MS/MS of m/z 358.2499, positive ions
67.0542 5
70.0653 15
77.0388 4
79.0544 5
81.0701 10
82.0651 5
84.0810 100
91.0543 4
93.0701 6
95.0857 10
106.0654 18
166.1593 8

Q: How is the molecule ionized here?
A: [M+H]+
Q: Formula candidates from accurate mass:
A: C21H31N3O2 (+2.8 ppm), C11H29F2N9O2 (+3.9 ppm), C16H29F2N7 (-7.4 ppm), C18H32F5N (-8.0 ppm); 21 CHNOPSFCl formulas within 10 ppm
Q: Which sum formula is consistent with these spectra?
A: C21H31N3O2
Q: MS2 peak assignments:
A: 106.0654 C7H8N+, 95.0857 C7H11+, 84.0810 C5H10N+, 81.0701 C6H9+, 70.0653 C4H8N+
Q: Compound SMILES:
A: NC(=O)CCN(C(=O)CN1CCCC1C1CCCCC1)c1ccccc1
Q: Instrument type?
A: Bruker timsTOF Pro 2
Q: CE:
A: 60 eV
Q: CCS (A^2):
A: 189.0
